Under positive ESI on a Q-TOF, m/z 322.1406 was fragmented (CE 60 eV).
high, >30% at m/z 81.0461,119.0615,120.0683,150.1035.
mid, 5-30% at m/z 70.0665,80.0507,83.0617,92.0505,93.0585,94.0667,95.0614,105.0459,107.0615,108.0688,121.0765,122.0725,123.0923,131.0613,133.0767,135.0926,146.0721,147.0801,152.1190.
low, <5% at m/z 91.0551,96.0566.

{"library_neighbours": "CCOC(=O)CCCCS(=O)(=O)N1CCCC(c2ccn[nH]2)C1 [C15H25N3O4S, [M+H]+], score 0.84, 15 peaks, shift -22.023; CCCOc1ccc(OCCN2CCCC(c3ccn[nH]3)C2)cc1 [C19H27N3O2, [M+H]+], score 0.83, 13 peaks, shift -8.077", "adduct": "[M+H]+", "formula": "C13H21F2N3O2S", "fragments": "121.0765 C7H9N2+; 120.0683 C7H8N2+; 83.0617 C4H7N2+", "smiles": "CC(CC(F)F)CS(=O)(=O)N1CCCC(c2ccn[nH]2)C1"}
